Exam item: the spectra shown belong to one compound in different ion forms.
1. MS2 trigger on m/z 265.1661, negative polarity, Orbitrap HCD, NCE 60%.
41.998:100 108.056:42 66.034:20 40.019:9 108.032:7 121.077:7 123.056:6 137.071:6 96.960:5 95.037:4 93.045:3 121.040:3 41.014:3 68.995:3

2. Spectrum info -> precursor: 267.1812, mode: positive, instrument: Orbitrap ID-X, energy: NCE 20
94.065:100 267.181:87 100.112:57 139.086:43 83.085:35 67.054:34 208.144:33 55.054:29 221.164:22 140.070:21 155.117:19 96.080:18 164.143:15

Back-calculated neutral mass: 266.1734 from 265.1661 as [M-H]-, 266.1739 from 267.1812 as [M+H]+.
{"formula": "C13H22N4O2", "fragments": "from the [M-H]- precursor, 108.056 C5H6N3-, 108.032 C5H4N2O-, 66.034 C4H4N-, 41.998 CNO-, 40.019 C2H2N-", "smiles": "CC(C)CC(O)CNC(=O)Cn1cc(C2CC2)nn1"}
